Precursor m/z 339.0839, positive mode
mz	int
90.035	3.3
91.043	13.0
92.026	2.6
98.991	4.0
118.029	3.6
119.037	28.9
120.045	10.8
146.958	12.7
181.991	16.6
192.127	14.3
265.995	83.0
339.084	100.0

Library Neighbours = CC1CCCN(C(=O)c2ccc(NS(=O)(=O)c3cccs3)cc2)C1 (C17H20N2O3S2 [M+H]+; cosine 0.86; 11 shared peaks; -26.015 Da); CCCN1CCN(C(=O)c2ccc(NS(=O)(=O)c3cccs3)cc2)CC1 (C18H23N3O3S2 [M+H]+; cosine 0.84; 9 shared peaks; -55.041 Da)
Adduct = [M+H]+
Formula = C15H18N2O3S2
Fragments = 265.995 C11H8NO3S2+; 181.991 C7H4NO3S+; 119.037 C7H5NO+
Neutral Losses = C4H11N (diethylamine) to 265.995
Smiles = CCN(CC)C(=O)c1ccc(NS(=O)(=O)c2cccs2)cc1
Instrument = Bruker timsTOF Pro 2
Collision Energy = 20/40/60 eV combined
Ccs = 180.5
